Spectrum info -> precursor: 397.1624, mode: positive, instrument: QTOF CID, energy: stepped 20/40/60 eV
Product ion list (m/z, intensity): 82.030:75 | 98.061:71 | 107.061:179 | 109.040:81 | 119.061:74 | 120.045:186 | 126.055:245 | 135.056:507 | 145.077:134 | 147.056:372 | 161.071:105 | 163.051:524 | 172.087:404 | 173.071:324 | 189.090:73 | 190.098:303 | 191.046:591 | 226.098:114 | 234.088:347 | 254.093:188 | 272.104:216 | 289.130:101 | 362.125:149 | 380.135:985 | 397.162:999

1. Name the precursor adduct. [M+H]+
2. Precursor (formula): C19H21N6O4+
3. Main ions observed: 380.135 C19H18N5O4+; 191.046 C9H7N2O3+; 163.051 C8H7N2O2+
4. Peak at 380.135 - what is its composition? C19H18N5O4+
5. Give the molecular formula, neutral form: C19H20N6O4
6. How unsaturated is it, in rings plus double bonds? 13
7. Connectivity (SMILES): c1(-c2ccoc2)noc(CCC(=O)N2CCN(c3ncccc3C(N)=O)CC2)n1
